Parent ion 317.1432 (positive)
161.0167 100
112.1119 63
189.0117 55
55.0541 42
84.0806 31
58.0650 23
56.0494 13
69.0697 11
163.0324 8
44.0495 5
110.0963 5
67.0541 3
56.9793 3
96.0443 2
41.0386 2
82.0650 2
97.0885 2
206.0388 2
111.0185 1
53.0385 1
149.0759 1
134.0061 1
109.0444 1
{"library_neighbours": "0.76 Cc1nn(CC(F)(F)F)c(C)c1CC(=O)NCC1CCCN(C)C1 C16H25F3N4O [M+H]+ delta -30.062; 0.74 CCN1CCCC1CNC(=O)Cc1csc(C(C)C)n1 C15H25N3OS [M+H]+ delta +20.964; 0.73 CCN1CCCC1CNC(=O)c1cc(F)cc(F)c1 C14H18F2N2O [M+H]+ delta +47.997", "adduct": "[M+H]+", "neutral_mass": "316.1358", "formula": "C16H20N4OS", "smiles": "C(=O)(NC1CCN(CC)CC1)c1cnc(-c2ccccn2)s1", "instrument": "Orbitrap ID-X", "collision_energy": "NCE 60%"}
